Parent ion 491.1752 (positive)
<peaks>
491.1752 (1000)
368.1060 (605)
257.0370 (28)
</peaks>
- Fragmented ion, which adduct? [M+H]+
- Chemical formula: C26H26N4O4S
- SMILES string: COc1cccc(NC(=O)C2CCCN(c3nc4ccsc4c(=O)n3-c3cccc(OC)c3)C2)c1
- So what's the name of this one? N-(3-METHOXYPHENYL)-1-[3-(3-METHOXYPHENYL)-4-OXO-3H,4H-THIENO[3,2-D]PYRIMIDIN-2-YL]PIPERIDINE-3-CARBOXAMIDE
- Instrument: Orbitrap ID-X
- Which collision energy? 20% (normalized)
